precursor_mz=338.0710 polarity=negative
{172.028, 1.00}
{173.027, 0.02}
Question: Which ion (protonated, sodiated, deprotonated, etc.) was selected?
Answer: [M-H]-
Question: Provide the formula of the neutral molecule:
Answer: C15H15ClFN3O3
Question: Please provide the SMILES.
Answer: CCn1ncc(Cl)c1C(=O)NCC(C(=O)O)c1ccc(F)cc1
Question: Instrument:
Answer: Bruker timsTOF Pro 2
Question: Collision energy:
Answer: 20 eV
Question: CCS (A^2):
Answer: 175.2
